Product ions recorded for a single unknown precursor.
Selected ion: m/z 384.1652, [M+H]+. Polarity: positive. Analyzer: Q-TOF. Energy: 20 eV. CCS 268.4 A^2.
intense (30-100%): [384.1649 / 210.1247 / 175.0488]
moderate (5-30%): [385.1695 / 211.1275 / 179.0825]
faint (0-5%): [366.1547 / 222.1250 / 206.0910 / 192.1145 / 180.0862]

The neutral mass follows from [M+H]+ as 384.1652 - 1.0073 = 383.1579 Da.
Mass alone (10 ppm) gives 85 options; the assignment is C17H20F3N5O2, error +2.6 ppm, RDBE 9.
Consistent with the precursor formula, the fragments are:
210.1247 C10H16N3O2+, loss of C7H5F3N2
206.0910 C8H11F3N3+, loss of C9H10N2O2
179.0825 C9H11N2O2+, loss of C8H10F3N3
175.0488 C7H6F3N2+, loss of C10H15N3O2
Observed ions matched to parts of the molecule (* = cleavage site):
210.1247 *N(C)C(=O)c1n[nH]c2c1CC(C)OC2C
206.0910 *N(C)CCc1nccc(C(F)(F)F)n1
179.0825 *C(=O)c1n[nH]c2c1CC(C)OC2C
175.0488 *CCc1nccc(C(F)(F)F)n1
This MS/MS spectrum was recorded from CC1Cc2c(C(=O)N(C)CCc3nccc(C(F)(F)F)n3)n[nH]c2C(C)O1, which has the formula C17H20F3N5O2.
